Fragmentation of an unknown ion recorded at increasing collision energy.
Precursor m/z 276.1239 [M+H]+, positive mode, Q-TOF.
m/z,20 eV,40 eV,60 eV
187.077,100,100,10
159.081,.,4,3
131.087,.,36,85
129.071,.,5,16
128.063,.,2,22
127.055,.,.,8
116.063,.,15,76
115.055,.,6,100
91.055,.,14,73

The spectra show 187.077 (C12H11O2+) as the strongest signal at low energy, with 115.055 (C9H7+) taking its place at high energy.
FRAGMENTS: 187.077 C12H11O2+, 131.087 C10H11+, 129.071 C10H9+, 128.063 C10H8+, 116.063 C9H8+, 115.055 C9H7+
FORMULA: C15H17NO4
NAME: (2S)-2-[(3,4,7-trimethyl-1-benzofuran-2-yl)formamido]propanoic acid
SMILES: C(=O)(O)C(C)NC(=O)c1oc2c(C)ccc(C)c2c1C
